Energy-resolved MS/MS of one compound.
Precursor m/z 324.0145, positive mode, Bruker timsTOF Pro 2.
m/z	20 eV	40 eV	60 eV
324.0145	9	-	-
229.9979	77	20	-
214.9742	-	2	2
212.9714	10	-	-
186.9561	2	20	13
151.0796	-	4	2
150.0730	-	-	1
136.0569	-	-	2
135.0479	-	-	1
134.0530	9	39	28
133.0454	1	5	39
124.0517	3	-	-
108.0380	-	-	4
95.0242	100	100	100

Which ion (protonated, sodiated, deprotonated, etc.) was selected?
[M+H]+
Fragment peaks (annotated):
229.9979 C9H10BrFN+; 212.9714 C9H7BrF+; 186.9561 C7H5BrF+; 134.0530 C9H7F+; 133.0454 C9H6F+; 95.0242 C4H3N2O+
Formula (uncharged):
C13H11BrFN3O
Structural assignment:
O=C(NC1CC1c1ccc(Br)c(F)c1)c1cn[nH]c1
